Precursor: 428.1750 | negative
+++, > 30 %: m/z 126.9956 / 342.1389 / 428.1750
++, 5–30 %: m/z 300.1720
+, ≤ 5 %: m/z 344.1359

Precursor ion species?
[M-H]-
Possible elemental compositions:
C23H28ClN3O3 (+0.8 ppm), C21H32FNO3S2 (+3.5 ppm), C18H25F6N3O2 (-6.6 ppm); 131 CHNOPSFCl formulas within 10 ppm
Determine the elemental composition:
C23H28ClN3O3
Note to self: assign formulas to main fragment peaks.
342.1389 C19H21ClN3O-, 300.1720 C17H22N3O2-, 126.9956 C6H4ClO-
Moieties:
amide, tertiary amine, benzene ring, piperidine, aryl chloride
Q: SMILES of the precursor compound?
CC(C)(Oc1ccc(Cl)cc1)C(=O)NC1CCN(CC(=O)Nc2ccccc2)CC1
Give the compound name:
2-(4-chlorophenoxy)-2-methyl-N-{1-[(phenylcarbamoyl)methyl]piperidin-4-yl}propanamide
Instrument:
Bruker timsTOF Pro 2
Which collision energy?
20 eV
CCS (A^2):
203.1
